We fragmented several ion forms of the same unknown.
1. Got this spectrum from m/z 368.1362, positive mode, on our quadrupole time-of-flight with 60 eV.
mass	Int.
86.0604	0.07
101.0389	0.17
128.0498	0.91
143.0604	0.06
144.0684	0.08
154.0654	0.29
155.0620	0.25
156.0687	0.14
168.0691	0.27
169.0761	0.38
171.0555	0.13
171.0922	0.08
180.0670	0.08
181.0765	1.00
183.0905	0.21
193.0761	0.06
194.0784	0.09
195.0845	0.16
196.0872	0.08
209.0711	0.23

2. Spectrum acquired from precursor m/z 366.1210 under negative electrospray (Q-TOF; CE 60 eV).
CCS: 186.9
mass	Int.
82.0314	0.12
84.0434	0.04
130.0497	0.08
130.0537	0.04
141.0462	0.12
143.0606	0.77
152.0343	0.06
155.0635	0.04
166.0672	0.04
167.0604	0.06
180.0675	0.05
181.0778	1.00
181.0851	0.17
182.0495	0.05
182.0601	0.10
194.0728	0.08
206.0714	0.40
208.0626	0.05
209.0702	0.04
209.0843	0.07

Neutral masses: 367.1289 from 368.1362 as [M+H]+, 367.1283 from 366.1210 as [M-H]-.
1. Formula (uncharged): C18H17N5O4
2. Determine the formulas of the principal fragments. from the [M+H]+ precursor, 128.0498 C9H6N+; 86.0604 C4H8NO+
3. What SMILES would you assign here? Cc1c(C(=O)N2CCOC(C(=O)O)C2)nnn1-c1cccc2cccnc12
